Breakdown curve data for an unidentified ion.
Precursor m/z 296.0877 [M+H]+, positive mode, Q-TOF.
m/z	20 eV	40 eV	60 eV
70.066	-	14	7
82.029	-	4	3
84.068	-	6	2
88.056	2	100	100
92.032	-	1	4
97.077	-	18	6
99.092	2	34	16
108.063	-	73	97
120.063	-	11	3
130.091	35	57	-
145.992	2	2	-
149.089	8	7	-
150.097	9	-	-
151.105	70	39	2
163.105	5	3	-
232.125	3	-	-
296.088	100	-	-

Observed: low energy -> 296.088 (C10H16F2N3O3S+) base peak; high energy -> 88.056 (C4H7FN+) base peak.
Q: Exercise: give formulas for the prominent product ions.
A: 151.105 C6H13F2N2+; 130.091 C6H11FN2+; 120.063 C5H8F2N+; 108.063 C4H8F2N+; 99.092 C5H11N2+; 97.077 C5H9N2+; 88.056 C4H7FN+; 70.066 C4H8N+
Q: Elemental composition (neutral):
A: C10H15F2N3O3S
Q: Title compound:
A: 1-(2,2-difluoroethyl)-4-[(1,2-oxazol-3-yl)methanesulfonyl]piperazine
Q: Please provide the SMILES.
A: O=S(=O)(Cc1ccon1)N1CCN(CC(F)F)CC1
